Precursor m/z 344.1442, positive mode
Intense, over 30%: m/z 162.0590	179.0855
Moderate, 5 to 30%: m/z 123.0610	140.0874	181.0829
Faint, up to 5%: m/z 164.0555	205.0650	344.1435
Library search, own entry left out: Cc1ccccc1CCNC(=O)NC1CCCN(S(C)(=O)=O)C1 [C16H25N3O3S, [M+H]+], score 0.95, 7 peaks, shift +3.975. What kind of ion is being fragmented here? [M+H]+. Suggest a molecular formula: C15H22FN3O3S. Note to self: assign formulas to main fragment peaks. 162.0590 C6H12NO2S+, 140.0874 C8H11FN+, 123.0610 C8H8F+. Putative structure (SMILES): CS(=O)(=O)N1CCCC(NC(=O)NCCc2ccc(F)cc2)C1. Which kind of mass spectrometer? Bruker timsTOF Pro 2. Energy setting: 20 eV. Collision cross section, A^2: 173.1.
